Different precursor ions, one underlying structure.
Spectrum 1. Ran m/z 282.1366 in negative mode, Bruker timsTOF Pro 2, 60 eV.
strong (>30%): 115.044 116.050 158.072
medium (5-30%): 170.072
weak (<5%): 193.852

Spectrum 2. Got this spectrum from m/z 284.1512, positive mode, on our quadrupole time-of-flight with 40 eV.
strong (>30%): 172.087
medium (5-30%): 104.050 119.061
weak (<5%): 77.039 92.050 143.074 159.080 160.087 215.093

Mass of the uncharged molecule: 283.1439 from 282.1366 as [M-H]-, 283.1439 from 284.1512 as [M+H]+.
formula: C15H17N5O
fragments: from the [M-H]- precursor, 170.072 C10H8N3-; 158.072 C9H8N3-
name: 2-cyano-2,2-dimethyl-N-[2-(3-phenyl-1H-1,2,4-triazol-5-yl)ethyl]acetamide
smiles: c1(CCNC(=O)C(C)(C)C#N)nc(-c2ccccc2)n[nH]1
